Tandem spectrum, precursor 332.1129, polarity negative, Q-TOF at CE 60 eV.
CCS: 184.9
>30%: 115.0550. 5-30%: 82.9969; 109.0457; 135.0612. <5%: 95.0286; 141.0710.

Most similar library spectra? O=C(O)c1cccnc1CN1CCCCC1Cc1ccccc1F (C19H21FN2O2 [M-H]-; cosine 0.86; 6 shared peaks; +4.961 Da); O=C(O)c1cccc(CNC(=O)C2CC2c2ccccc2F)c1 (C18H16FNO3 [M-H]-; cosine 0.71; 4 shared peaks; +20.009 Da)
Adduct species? [M-H]-
Formulas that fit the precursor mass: C11H20N5O5P (-0.1 ppm), C18H20FNO2S (+0.9 ppm), C10H25ClN3O5P (-5.6 ppm), C18H15N5O2 (-7.2 ppm), C12H25ClFNO4S (+7.5 ppm); 60 CHNOPSFCl formulas within 10 ppm
Formula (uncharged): C18H20FNO2S
Neutral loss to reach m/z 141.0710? C7H10FNO2S
Give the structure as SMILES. O=C(O)c1sccc1CN1CCC(Cc2ccccc2F)CC1
